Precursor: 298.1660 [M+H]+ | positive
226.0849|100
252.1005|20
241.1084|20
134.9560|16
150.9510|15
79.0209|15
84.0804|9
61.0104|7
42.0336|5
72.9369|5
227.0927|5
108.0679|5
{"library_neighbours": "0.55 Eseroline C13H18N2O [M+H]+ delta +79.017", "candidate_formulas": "C16H27NS2 (+0.8 ppm), C16H19N5O (-0.8 ppm), C11H19F4N5 (+3.6 ppm), C15H23NO5 (+3.7 ppm), C13H25F2NO2S (+4.4 ppm); 10 CHNOPSFCl formulas within 5 ppm", "formula": "C16H19N5O", "fragments": "252.1005 C14H12N4O+, 241.1084 C13H13N4O+, 226.0849 C12H10N4O+, 84.0804 C5H10N+, 42.0336 C2H4N+", "class": "Amines", "smiles": "CN1CCN(c2cc3c(nn2)Oc2ccccc2N3C)CC1", "name": "Pipofezine", "instrument": "Orbitrap ID-X", "collision_energy": "60% (normalized)"}
